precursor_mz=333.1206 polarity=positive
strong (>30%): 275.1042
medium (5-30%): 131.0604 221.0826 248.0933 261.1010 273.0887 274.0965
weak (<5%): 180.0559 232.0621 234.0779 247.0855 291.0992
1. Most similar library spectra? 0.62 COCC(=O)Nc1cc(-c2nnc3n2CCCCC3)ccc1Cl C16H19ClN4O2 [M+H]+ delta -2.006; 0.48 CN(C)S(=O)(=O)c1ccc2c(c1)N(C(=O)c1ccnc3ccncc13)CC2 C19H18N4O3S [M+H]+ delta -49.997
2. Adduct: [M+H]+
3. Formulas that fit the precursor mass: C16H12N8O (-0.3 ppm), C8H22ClN6O4P (+1.4 ppm), C13H27ClFO2PS (-2.6 ppm); 34 CHNOPSFCl formulas within 5 ppm
4. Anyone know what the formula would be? C16H12N8O
5. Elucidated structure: Cc1nc2ccc(-n3c(-c4nonc4N)nc4cnccc43)cc2[nH]1
6. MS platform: Orbitrap ID-X
7. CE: NCE 60
